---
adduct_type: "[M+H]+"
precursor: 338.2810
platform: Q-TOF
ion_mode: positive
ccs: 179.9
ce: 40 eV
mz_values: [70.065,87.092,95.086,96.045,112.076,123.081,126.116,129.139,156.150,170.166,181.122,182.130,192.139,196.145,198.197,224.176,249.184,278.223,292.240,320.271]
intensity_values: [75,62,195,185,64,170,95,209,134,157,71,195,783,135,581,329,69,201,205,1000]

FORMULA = C19H35N3O2
SMILES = N1(C(=O)CC2(O)CCCCC2)CCC(N2CCN(C(C)C)CC2)C1
